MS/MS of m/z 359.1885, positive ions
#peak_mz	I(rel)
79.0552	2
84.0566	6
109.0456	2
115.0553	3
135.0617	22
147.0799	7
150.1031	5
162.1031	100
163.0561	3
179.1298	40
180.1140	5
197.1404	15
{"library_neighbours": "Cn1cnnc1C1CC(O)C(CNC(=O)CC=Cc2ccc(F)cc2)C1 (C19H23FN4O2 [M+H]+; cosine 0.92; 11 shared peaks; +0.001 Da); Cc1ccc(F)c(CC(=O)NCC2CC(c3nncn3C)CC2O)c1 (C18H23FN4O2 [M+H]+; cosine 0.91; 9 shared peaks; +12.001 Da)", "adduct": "[M+H]+", "candidate_formulas": "C20H27N2O2P (+0.6 ppm), C16H24F2N4O3 (-1.2 ppm), C19H23FN4O2 (+2.0 ppm), C13H28ClFN4O4 (+8.1 ppm); 61 CHNOPSFCl formulas within 10 ppm", "formula": "C19H23FN4O2", "precursor_ion": "C19H24FN4O2+", "rdbe": "10", "name": "4-(2-fluorophenyl)-N-{[(1R,2R,4S)-2-hydroxy-4-(4-methyl-4H-1,2,4-triazol-3-yl)cyclopentyl]methyl}but-3-enamide", "smiles": "Cn1cnnc1C1CC(O)C(CNC(=O)CC=Cc2ccccc2F)C1", "instrument": "Bruker timsTOF Pro 2", "collision_energy": "40 eV", "ccs": "189.3"}
